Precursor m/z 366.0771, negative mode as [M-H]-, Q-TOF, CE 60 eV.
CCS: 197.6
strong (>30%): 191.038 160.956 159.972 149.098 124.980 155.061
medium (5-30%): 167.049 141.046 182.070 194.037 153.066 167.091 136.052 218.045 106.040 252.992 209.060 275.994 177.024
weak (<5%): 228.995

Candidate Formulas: C17H19Cl2N3O2 (-2.9 ppm), C21H18FNS2 (-5.7 ppm), C21H10FN5O (-7.0 ppm); 130 CHNOPSFCl formulas within 10 ppm
Formula: C17H19Cl2N3O2
Fragments: 252.992 C11H7Cl2N2O-, 191.038 C10H8ClN2-, 136.052 C6H6N3O-, 106.040 C5H4N3-
Rdbe: 9
Smiles: Cc1nn(-c2ccc(Cl)c(Cl)c2)c(NC(=O)C2CCOCC2)c1C
